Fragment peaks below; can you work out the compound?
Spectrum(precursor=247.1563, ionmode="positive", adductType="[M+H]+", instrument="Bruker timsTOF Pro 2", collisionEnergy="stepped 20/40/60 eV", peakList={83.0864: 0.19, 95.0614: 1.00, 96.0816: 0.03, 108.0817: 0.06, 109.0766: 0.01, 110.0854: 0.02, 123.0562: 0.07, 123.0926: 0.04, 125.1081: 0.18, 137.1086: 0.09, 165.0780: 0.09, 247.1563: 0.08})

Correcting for [M+H]+, the parent compound comes out at 247.1563 - 1.0073 = 246.1490 Da.
Even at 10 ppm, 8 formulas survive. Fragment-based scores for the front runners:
C10H19FN4O2 -0.7 ppm, 90%
C11H23N2O2P -2.8 ppm, 90%
C13H18N4O +3.9 ppm, 99%
The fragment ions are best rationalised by C13H18N4O (delta +3.9 ppm, RDBE 7).
Assign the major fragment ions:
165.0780 C7H9N4O+, loss of C6H10
137.1086 C8H13N2+, loss of C5H6N2O
125.1081 C7H13N2+, loss of C6H6N2O
123.0926 C7H11N2+, loss of C6H8N2O
123.0562 C6H7N2O+, loss of C7H12N2
95.0614 C5H7N2+, loss of C8H12N2O
83.0864 C6H11+, loss of C7H8N4O
Which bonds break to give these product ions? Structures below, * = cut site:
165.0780 *c1noc(Cn2ccc(C)n2)n1
95.0614 *Cn1ccc(C)n1
83.0864 *C(C)C1(C)CC1
Taken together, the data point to 5-[(3-methyl-1H-pyrazol-1-yl)methyl]-3-[1-(1-methylcyclopropyl)ethyl]-1,2,4-oxadiazole (C13H18N4O; Cc1ccn(Cc2nc(C(C)C3(C)CC3)no2)n1).
